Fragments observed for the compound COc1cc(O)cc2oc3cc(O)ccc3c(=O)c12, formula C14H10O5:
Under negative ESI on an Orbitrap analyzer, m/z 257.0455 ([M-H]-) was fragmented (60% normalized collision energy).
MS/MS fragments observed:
214.0269|100,
242.0215|73,
158.0375|64,
186.0323|46,
172.0168|42,
185.0245|15,
170.0375|13,
160.0168|11,
144.0219|11,
130.0426|8,
198.0321|8,
142.0426|7,
213.0191|7,
161.0246|6,
200.0114|5,
146.0376|5,
132.0220|5,
145.0296|3,
169.0296|3,
197.0245|3
